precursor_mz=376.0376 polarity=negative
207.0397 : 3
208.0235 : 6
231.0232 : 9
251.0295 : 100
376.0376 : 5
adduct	[M-H]-
formula	C14H11F4N3O3S
fragments	251.0295 C11H8FN2O2S-, 231.0232 C11H7N2O2S-, 208.0235 C10H7FNOS-
groups	amide, imide, urea, benzene ring, thiazole, trifluoromethyl, aryl fluoride
smiles	O=C(Cn1c(-c2ccccc2F)csc1=O)NC(=O)NCC(F)(F)F
name	1-{2-[4-(2-fluorophenyl)-2-oxo-2,3-dihydro-1,3-thiazol-3-yl]acetyl}-3-(2,2,2-trifluoroethyl)urea
instrument	Bruker timsTOF Pro 2
collision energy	20 eV
ccs	174.8
